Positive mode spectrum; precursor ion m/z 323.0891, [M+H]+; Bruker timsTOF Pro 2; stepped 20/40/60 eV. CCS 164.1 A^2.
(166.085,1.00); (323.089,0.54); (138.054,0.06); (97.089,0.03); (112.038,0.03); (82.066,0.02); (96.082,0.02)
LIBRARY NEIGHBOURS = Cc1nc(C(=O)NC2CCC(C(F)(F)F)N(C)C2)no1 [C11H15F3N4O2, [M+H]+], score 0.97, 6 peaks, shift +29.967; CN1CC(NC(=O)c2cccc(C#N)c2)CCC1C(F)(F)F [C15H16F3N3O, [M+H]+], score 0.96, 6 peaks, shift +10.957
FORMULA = C12H14ClF3N4O
FRAGMENTS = 166.085 C7H11F3N+, 138.054 C5H7F3N+, 97.089 C6H11N+
SMILES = n1cncc(Cl)c1C(=O)NC1CCC(C(F)(F)F)N(C)C1
NAME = 5-chloro-N-[1-methyl-6-(trifluoromethyl)piperidin-3-yl]pyrimidine-4-carboxamide
